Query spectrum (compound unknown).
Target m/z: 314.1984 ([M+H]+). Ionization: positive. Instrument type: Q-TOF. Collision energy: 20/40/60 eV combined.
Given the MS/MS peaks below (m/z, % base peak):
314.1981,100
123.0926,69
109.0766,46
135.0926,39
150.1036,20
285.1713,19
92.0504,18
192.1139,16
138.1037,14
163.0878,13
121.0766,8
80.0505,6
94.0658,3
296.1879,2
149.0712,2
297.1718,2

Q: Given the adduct [M+H]+, what is the neutral mass? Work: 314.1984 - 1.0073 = 313.1911 Da.
Q: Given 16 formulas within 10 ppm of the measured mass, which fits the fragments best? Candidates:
C14H24FN5O2 -0.9 ppm, 100%
C15H28N3O2P -2.5 ppm, 93%
C17H23N5O +2.8 ppm, 100%
C16H28ClN3O -3.1 ppm, 82%
C14H27N5OS -8.0 ppm, 92%
Tie-break: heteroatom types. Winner C17H23N5O (+2.8 ppm, RDBE 9); runner-up C14H24FN5O2 needs more element kinds.
Reading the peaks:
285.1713 C16H21N4O+, loss of CH3N
192.1139 C10H14N3O+, loss of C7H10N2
150.1036 C8H12N3+, loss of C9H12N2O
135.0926 C8H11N2+, loss of C9H13N3O
123.0926 C7H11N2+, loss of C10H13N3O
109.0766 C6H9N2+, loss of C11H15N3O
92.0504 C6H6N+, loss of C11H18N4O
Q: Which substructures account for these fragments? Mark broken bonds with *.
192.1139 *C(=O)C1CNCC1c1cnn(C)c1C
123.0926 *N(C)Cc1ccccn1
109.0766 *C(*)c1cnn(C)c1C
92.0504 *Cc1ccccn1
Structure: Cc1c(C2CNCC2C(=O)N(C)Cc2ccccn2)cnn1C (C17H23N5O).
